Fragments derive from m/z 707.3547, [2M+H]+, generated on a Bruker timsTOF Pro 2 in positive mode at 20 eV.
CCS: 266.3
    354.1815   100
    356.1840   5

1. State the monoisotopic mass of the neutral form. 353.1739
2. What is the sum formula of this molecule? C20H23N3O3
3. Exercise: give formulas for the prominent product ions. 354.1815 C20H24N3O3+
